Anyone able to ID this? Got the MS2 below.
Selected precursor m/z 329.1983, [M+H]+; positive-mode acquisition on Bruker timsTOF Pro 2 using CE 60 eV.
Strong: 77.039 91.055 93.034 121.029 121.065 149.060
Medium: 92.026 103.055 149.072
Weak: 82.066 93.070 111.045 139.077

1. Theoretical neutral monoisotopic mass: 328.1899
2. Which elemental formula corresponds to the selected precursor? C18H25N4O2+
3. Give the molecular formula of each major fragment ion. 149.060 C9H9O2+; 121.065 C8H9O+; 93.034 C6H5O+; 91.055 C7H7+; 77.039 C6H5+
4. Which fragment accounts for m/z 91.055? C7H7+
5. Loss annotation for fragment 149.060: C9H16N4
6. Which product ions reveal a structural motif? 77.039 = phenyl
7. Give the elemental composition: C18H24N4O2
8. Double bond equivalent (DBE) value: 9
9. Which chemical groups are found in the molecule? amide, benzene ring, piperidine
10. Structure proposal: CCOc1cccc(C(=O)N2CCC(c3nncn3CC)CC2)c1
